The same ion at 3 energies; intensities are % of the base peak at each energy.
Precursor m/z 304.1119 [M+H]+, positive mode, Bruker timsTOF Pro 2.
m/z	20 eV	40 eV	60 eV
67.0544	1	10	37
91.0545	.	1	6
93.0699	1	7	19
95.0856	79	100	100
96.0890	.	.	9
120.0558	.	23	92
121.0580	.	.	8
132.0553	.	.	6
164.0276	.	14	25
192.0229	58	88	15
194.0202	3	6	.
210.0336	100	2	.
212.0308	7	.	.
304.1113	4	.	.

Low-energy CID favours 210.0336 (C8H8N3O2S+), whereas high-energy CID favours 95.0856 (C7H11+).
{"fragments": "210.0336 C8H8N3O2S+; 192.0229 C8H6N3OS+; 164.0276 C7H6N3S+; 95.0856 C7H11+; 93.0699 C7H9+; 67.0544 C5H7+", "formula": "C15H17N3O2S", "smiles": "Cn1cc(-c2nc(C(=O)OC3CC4CCC3C4)cs2)cn1", "name": "bicyclo[2.2.1]heptan-2-yl 2-(1-methyl-1H-pyrazol-4-yl)-1,3-thiazole-4-carboxylate"}
